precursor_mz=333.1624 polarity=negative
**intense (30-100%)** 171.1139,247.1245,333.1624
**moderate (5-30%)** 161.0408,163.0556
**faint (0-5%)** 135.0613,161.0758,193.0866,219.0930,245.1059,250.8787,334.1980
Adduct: [M-H]-
Neutral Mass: 334.1693
Candidate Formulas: C18H23FN2O3 (+1.2 ppm), C17H28ClFO3 (-4.3 ppm), C26H22 (-7.4 ppm); 38 CHNOPSFCl formulas within 10 ppm
Formula: C18H23FN2O3
Fragments: 171.1139 C8H15N2O2-; 161.0408 C10H6FO-
Smiles: CC(CC(=O)O)N1CCN(C(=O)C2CCc3cc(F)ccc32)CC1
Name: 3-[4-(5-fluoro-2,3-dihydro-1H-indene-1-carbonyl)piperazin-1-yl]butanoic acid
Instrument: Bruker timsTOF Pro 2
Collision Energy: stepped 20/40/60 eV
Ccs: 193.7
